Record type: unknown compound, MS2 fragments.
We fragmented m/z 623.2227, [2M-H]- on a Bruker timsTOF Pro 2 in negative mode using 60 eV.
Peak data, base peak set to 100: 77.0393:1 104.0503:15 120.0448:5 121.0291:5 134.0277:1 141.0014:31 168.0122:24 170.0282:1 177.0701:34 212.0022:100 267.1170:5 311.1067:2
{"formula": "C14H20N2O4S", "smiles": "CCN(CC1CC1)S(=O)(=O)NCc1cccc(C(=O)O)c1"}
